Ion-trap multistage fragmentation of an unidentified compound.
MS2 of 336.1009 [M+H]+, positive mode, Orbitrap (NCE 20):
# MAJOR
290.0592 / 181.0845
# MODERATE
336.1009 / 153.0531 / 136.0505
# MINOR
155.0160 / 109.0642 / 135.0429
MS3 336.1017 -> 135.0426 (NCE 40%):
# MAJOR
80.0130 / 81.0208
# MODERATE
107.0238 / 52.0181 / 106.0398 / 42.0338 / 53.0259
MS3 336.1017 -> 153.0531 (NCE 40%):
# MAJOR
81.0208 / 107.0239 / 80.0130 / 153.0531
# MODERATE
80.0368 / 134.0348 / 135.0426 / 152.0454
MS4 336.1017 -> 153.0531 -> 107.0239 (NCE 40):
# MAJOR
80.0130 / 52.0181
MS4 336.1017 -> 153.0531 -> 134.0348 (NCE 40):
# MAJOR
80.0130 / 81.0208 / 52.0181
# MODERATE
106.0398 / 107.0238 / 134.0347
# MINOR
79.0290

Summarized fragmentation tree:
C15H18N3O4S+ -(C9H13O3S)-> C6H5N3O+
C15H18N3O4S+ -(C9H11O2S)-> C6H7N3O2+ -(CH4NO)-> C5H3N2O+
C15H18N3O4S+ -(C9H11O2S)-> C6H7N3O2+ -(H3O)-> C6H4N3O+
Q: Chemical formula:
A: C15H17N3O4S
Q: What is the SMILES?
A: CCOC(=O)c1cnn2c1N(S(=O)(=O)c1cccc(C)c1)CC2
